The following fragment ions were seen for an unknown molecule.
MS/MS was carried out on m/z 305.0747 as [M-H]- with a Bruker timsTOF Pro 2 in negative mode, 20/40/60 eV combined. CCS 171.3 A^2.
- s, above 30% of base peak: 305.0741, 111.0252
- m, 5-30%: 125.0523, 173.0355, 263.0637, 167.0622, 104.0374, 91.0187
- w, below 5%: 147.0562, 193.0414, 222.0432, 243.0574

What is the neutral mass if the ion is [M-H]-? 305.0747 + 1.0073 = 306.0820 Da.
Taking C15H12F2N2O3 from the 64 candidates at 10 ppm (+1.2 ppm error, RDBE 10).
Identify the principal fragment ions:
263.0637 C13H9F2N2O2-, loss of ketene (C2H2O)
193.0414 C9H6FN2O2-, loss of C6H5FO
173.0355 C9H5N2O2-, loss of C6H6F2O
167.0622 C8H8FN2O-, loss of C7H3FO2
147.0562 C8H7N2O-, loss of C7H4F2O2
125.0523 C6H6FN2-, loss of C9H5FO3
111.0252 C6H4FO-, loss of C9H7FN2O2
91.0187 C6H3O-, loss of C9H8F2N2O2
Fragment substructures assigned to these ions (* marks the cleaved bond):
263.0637 *Nc1cc(NC(=O)c2ccc(O)cc2F)ccc1F
193.0414 *C(=O)Nc1ccc(F)c(NC(C)=O)c1
173.0355 *C(=O)Nc1ccc(*)c(NC(C)=O)c1
167.0622 *Nc1ccc(F)c(NC(C)=O)c1
Note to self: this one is CC(=O)Nc1cc(NC(=O)c2ccc(O)cc2F)ccc1F, C15H12F2N2O3.
